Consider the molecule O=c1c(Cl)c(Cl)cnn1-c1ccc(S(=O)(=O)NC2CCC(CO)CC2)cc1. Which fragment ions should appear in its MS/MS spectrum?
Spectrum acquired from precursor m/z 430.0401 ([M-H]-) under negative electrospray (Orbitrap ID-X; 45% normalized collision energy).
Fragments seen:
- 50.0031:999
- 63.9619:685 O2S-
- 64.9697:191 HO2S-
- 70.9455:152
- 126.0918:55 C7H12NO-
- 148.9433:186
- 181.9911:37
- 201.9931:31
- 203.0011:86 C10H4ClN2O-
- 266.1290:63
- 294.1241:32
- 309.0909:165
- 317.9503:129 C10H6Cl2N3O3S-
- 330.1010:30
- 430.0400:144 C17H18Cl2N3O4S-
